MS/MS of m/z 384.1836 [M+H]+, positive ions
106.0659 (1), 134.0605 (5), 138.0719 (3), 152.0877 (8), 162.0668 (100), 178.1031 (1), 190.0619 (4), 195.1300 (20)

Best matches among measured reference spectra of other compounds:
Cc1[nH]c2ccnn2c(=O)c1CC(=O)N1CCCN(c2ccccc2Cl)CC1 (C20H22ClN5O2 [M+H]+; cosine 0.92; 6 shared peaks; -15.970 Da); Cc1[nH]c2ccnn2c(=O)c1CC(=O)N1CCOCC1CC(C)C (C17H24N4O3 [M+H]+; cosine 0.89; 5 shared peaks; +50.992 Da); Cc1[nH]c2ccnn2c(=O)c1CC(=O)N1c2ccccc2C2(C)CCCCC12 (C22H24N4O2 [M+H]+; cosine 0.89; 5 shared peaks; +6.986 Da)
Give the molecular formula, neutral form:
C20H22FN5O2
Label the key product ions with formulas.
195.1300 C11H16FN2+, 190.0619 C9H8N3O2+, 162.0668 C8H8N3O+, 152.0877 C9H11FN+
Number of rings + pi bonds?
12
Structural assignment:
Cc1[nH]c2ccnn2c(=O)c1CC(=O)N1CCN(c2ccccc2F)CC1C
Instrument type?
Bruker timsTOF Pro 2
Energy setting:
40 eV
CCS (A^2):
183.7
